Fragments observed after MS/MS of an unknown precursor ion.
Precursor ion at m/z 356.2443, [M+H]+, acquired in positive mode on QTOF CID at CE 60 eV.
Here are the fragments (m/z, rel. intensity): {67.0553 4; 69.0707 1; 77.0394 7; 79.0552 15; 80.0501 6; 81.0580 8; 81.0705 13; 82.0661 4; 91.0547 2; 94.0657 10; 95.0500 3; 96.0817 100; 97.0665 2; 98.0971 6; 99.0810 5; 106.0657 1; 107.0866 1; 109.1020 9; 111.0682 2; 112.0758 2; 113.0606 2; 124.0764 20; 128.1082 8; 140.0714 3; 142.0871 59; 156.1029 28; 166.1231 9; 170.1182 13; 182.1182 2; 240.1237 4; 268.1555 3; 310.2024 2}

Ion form [M+H]+; neutral M computed as 356.2443 - 1.0073 = 355.2370.
18 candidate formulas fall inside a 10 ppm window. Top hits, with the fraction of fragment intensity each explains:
C20H29N5O -0.5 ppm, 72%
C19H33NO5 +3.2 ppm, 99%
C17H30FN5O2 -3.7 ppm, 97%
C18H34N3O2P -5.2 ppm, 97%
Coverage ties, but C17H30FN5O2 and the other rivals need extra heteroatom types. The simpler C19H33NO5 is right (+3.2 ppm; RDBE 4).
Product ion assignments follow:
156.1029 C8H14NO2+, loss of C11H20O3
142.0871 C7H12NO2+, loss of C12H22O3
124.0764 C7H10NO+, loss of C12H24O4
96.0817 C6H10N+, loss of C13H24O5
79.0552 C6H7+, loss of C13H27NO5
In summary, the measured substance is CCCC1CC(C(=O)N2CCC(COC)(C(=O)OCC)CC2)CCO1, of composition C19H33NO5.
